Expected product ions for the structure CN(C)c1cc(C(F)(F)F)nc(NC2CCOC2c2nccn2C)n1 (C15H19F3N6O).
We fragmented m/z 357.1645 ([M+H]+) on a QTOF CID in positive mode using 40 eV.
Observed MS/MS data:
(83.0604, 85) = C4H7N2+, (109.0396, 144) = C5H5N2O+, (109.0762, 102) = C6H9N2+, (121.0762, 153) = C7H9N2+, (123.0554, 138) = C6H7N2O+,
(123.0920, 423) = C7H11N2+, (133.0763, 352) = C8H9N2+, (151.0871, 1000) = C8H11N2O+, (207.0856, 155) = C7H10F3N4+, (219.0861, 100) = C8H10F3N4+,
(257.1013, 101) = C11H12F3N4+, (275.1109, 184) = C11H14F3N4O+, (294.0966, 138) = C13H11F3N5+, (324.1305, 91) = C14H15F3N6+, (327.1529, 191) = C14H18F3N6+,
(339.1540, 650) = C15H18F3N6+
CCS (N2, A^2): 176.7
